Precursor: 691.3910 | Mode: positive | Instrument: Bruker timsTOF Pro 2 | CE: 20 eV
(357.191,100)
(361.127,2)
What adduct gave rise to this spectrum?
[2M+Na]+
Monoisotopic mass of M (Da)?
334.2005
Which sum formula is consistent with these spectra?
C17H26N4O3
Which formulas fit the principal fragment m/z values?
357.191 C17H26N4NaO3+
Rings/DBs:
7
